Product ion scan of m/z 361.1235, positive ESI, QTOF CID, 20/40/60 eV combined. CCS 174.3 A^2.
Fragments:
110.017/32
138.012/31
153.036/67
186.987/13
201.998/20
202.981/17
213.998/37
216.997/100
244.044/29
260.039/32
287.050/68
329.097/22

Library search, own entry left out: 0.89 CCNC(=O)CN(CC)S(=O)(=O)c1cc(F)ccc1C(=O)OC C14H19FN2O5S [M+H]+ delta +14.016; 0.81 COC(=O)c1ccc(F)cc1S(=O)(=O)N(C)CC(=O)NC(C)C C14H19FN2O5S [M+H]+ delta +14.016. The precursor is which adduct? [M+H]+. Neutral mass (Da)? 360.1155. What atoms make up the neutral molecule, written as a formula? C15H21FN2O5S. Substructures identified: ester, amide, methoxy, sulfonamide, benzene ring, aryl fluoride. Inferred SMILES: CCN(CC(=O)NC(C)C)S(=O)(=O)c1cccc(F)c1C(=O)OC. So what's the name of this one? methyl 2-[ethyl({[(propan-2-yl)carbamoyl]methyl})sulfamoyl]-6-fluorobenzoate.
